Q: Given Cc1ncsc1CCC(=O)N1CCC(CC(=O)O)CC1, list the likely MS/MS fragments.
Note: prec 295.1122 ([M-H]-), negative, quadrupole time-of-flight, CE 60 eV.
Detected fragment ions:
Mass;INTENSITY;annotation
70.997;999;
111.015;355;C5H5NS-
126.038;208;C6H8NS-
98.007;144;C4H4NS-
99.027;80;
85.012;47;
124.022;46;C6H6NS-
97.012;41;C5H5S-
110.005;40;C5H4NS-
92.051;31;C6H6N-
142.085;30;
78.036;25;C5H4N-
96.047;20;C5H6NO-
CCS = 179.9
